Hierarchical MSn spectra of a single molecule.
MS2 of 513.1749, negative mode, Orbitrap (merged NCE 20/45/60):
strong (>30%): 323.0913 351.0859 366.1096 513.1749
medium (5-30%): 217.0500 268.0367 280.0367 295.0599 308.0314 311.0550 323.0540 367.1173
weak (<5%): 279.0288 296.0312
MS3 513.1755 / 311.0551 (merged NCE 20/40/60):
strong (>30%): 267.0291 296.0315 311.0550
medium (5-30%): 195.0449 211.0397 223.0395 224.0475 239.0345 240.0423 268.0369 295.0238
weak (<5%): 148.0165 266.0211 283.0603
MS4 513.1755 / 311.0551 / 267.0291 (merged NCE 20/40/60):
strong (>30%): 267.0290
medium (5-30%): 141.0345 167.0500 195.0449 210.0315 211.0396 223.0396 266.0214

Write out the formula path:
C27H29O10-, minus C10H18O4 gives C17H11O6-, minus C2H4O gives C15H7O5-
adduct	[M-H]-
formula	C27H30O10
np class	Shikimates and Phenylpropanoids; Flavonoids; Flavonols
name	Baohuoside I
smiles	C(C)(C)=CCc1c(O)cc(O)c2c(=O)c(OC3OC(C)C(O)C(O)C3O)c(-c3ccc(OC)cc3)oc12
reported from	Epimedium sagittatum, Epimedium pubescens and 9 more
